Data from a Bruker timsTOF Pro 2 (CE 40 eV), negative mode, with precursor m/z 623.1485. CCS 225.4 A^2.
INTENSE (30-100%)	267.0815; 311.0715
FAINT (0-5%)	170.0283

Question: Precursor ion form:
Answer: [2M-H]-
Question: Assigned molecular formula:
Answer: C13H16N2O5S
Question: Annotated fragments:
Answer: 170.0283 C7H8NO2S-
Question: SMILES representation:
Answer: Cc1cc(C(=O)N2CCC(C(=O)O)C2)ccc1S(N)(=O)=O
